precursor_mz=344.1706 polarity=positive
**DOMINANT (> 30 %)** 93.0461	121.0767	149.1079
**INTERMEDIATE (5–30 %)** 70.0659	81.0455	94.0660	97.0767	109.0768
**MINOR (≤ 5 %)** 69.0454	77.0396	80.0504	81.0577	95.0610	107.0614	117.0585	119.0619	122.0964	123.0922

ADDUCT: [M+H]+
FORMULA: C15H20F3N5O
PRECURSOR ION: C15H21F3N5O+
FRAGMENTS: 149.1079 C9H13N2+, 97.0767 C5H9N2+, 70.0659 C4H8N+
SMILES: c1(CN2CCC(c3cnn(CC)c3)CC2)nc(CC(F)(F)F)no1
INSTRUMENT: Bruker timsTOF Pro 2
COLLISION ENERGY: 60 eV
CCS: 184.1
